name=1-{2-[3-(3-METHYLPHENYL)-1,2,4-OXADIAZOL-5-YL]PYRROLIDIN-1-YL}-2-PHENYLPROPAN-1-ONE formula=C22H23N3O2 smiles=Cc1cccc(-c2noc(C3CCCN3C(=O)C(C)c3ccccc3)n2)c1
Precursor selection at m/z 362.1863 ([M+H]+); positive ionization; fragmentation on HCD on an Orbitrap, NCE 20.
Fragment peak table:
70.065(100) (C4H8N+)
105.070(15) (C8H9+)
202.123(24) (C13H16NO+)
230.129(11) (C13H16N3O+)
362.186(6) (C22H24N3O2+)
